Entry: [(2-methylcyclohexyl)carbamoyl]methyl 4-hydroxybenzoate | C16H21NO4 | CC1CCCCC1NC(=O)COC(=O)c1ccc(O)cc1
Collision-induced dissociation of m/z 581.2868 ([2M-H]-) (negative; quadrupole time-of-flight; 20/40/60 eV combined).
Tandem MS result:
**BIG PEAKS (over 30%)** 290.141
**MID-SIZE PEAKS (5 to 30%)** 170.118
CCS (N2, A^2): 252.3
